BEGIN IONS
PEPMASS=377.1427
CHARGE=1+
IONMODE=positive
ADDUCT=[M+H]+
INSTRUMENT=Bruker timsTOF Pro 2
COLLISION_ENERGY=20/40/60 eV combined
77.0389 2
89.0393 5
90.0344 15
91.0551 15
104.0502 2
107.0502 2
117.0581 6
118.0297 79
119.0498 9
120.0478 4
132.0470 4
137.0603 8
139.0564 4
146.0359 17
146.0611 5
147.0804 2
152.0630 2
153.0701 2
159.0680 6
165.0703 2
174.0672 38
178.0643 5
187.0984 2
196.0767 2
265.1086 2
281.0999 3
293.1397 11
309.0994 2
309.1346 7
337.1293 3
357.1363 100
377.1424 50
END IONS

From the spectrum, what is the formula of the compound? C18H18F2N4O3
Which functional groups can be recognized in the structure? amide; methoxy; benzene ring
Which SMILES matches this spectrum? CCn1nnc2cc(C(=O)NCc3ccc(OC(F)F)c(OC)c3)ccc21
What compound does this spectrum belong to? N-{[4-(difluoromethoxy)-3-methoxyphenyl]methyl}-1-ethyl-1H-1,2,3-benzotriazole-5-carboxamide
